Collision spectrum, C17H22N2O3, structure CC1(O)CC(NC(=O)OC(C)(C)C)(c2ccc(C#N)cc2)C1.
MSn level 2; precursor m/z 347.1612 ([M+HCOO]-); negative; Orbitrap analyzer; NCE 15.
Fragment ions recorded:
high (above 30% of base peak)	44.9977 [CHO2-]
mid (5-30%)	41.9980 [CNO-] 301.1549 [C17H21N2O3-]
